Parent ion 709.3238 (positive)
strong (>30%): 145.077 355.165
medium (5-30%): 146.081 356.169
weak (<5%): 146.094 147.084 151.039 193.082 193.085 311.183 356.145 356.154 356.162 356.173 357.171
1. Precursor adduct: [2M+H]+
2. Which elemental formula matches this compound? C20H22N2O4
3. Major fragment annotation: 355.165 C20H23N2O4+; 145.077 C9H9N2+
4. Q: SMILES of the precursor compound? c1(C)ccc2nc(COC(=O)c3ccc(OC(C)C)c(OC)c3)cn2c1
5. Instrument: Bruker timsTOF Pro 2
6. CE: 40 eV
